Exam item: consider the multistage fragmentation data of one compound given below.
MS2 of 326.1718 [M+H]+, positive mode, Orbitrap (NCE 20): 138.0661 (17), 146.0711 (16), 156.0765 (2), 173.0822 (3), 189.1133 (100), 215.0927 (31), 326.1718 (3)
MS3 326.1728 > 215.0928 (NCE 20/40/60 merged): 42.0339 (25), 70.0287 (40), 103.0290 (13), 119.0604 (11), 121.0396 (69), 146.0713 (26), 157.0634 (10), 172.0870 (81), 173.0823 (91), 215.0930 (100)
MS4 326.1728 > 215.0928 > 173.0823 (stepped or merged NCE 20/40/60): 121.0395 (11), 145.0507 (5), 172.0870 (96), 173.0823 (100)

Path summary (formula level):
C16H20N7O+ -(C5H9N3)-> C11H11N4O+ -(C2H2O)-> C9H9N4+
{"formula": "C16H19N7O", "name": "4-(5-cyanopyridin-2-yl)-N-(1-ethyl-1H-pyrazol-4-yl)piperazine-1-carboxamide", "smiles": "c1(C#N)ccc(N2CCN(C(=O)Nc3cnn(CC)c3)CC2)nc1"}
